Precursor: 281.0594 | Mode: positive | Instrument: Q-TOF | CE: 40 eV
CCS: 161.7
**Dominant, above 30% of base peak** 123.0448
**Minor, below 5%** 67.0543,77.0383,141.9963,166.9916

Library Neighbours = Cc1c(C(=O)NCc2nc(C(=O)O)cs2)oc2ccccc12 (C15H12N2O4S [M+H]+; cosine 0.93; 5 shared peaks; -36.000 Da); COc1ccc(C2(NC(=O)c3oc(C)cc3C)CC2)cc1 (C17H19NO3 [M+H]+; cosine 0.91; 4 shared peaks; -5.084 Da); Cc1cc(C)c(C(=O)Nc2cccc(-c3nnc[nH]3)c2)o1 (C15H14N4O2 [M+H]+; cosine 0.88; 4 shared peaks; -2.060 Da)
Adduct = [M+H]+
Formula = C12H12N2O4S
Smiles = Cc1cc(C)c(C(=O)NCc2nc(C(=O)O)cs2)o1
